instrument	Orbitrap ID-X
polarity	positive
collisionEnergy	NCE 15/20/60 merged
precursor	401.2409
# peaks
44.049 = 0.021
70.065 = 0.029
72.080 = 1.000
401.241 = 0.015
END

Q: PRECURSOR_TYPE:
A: [M+H]+
Q: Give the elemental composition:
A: C19H28N8O2
Q: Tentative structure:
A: CCCCNc1nc(N)c2[nH]c(=O)n(Cc3ccc(OCCN(C)C)nc3)c2n1
